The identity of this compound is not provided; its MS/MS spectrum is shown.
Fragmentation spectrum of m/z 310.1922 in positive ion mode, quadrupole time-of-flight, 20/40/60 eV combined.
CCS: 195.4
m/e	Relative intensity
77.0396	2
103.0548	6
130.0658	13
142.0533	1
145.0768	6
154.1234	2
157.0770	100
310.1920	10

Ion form [M+H]+; neutral M computed as 310.1922 - 1.0073 = 309.1849.
The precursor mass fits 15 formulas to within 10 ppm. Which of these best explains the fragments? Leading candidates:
C19H23N3O +2.6 ppm, 99%
C9H24FN9S -3.3 ppm, 77%
C9H21F2N9O +3.9 ppm, 79%
C12H20FN9 +7.6 ppm, 97%
Fragment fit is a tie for C19H23N3O and C12H20FN9. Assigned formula C19H23N3O (+2.6 ppm, RDBE 10).
How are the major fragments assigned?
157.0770 C10H9N2+, loss of C9H15NO
145.0768 C9H9N2+, loss of C10H15NO
130.0658 C9H8N+, loss of C10H16N2O
103.0548 C8H7+, loss of C11H17N3O
Identified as N-{[4-(1H-imidazol-4-yl)phenyl]methyl}spiro[2.5]octane-6-carboxamide (C19H23N3O); SMILES: c1cc(CNC(=O)C2CCC3(CC2)CC3)ccc1-c1c[nH]cn1
